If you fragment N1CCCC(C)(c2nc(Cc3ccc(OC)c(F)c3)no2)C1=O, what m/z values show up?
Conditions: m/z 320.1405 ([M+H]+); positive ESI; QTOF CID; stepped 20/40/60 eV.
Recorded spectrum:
(77.039 10)
(84.081 11)
(105.034 6)
(139.056 100)
(181.078 9)
(207.057 12)
(320.140 6)
